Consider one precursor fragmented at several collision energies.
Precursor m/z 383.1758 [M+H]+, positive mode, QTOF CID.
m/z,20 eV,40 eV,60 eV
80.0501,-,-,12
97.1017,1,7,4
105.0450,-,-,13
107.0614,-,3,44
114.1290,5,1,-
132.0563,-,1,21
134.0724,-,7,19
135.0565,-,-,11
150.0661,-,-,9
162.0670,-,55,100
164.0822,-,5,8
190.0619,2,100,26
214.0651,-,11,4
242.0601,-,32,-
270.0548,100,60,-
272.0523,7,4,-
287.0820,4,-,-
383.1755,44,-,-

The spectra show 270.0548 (C10H12N3O4S+) as the strongest signal at low energy, with 162.0670 (C8H8N3O+) taking its place at high energy.
FRAGMENTS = 270.0548 C10H12N3O4S+; 190.0619 C9H8N3O2+; 162.0670 C8H8N3O+; 135.0565 C7H7N2O+; 134.0724 C7H8N3+; 132.0563 C7H6N3+; 107.0614 C6H7N2+; 105.0450 C6H5N2+
FORMULA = C17H26N4O4S
SMILES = CC1CCCCC1NC(=O)Cn1cnc2c(c1=O)CCN(S(C)(=O)=O)C2
